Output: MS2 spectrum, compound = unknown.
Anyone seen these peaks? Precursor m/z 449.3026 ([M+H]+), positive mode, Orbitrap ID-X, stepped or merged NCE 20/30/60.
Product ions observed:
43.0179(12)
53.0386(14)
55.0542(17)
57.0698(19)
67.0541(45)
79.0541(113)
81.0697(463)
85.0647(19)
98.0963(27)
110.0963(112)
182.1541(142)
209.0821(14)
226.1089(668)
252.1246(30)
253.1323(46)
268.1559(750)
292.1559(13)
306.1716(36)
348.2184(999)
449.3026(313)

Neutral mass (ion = [M+H]+): 449.3026 - 1.0073 = 448.2953 Da.
Only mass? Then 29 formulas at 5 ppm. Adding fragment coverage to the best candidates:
C26H36N6O +0.6 ppm, 100%
C23H45FN2OS2 -0.9 ppm, 100%
C22H41FN2O6 +1.0 ppm, 100%
Parsimony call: C26H36N6O (+0.6 ppm, RDBE 12) beats C22H41FN2O6, which covers the fragments equally but needs more heteroatom kinds.
Peak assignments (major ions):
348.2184 C21H26N5+, loss of C5H11NO
268.1559 C15H18N5+, loss of C11H19NO
226.1089 C12H12N5+, loss of C14H25NO
182.1541 C11H20NO+, loss of C15H17N5
81.0697 C6H9+, loss of C20H28N6O
Portions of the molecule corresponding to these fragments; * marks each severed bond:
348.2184 *C1CCC(Nc2nccc(-c3ccc4nn(C)c(C(C)C)c4c3)n2)CC1
268.1559 *Nc1nccc(-c2ccc3nn(C)c(C(C)C)c3c2)n1
226.1089 *Nc1nccc(-c2ccc3nn(C)c(*)c3c2)n1
182.1541 *C1CCC(NC2CCOCC2)CC1
Hence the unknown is CC(C)c1c2cc(-c3ccnc(NC4CCC(NC5CCOCC5)CC4)n3)ccc2nn1C, corresponding to C26H36N6O.
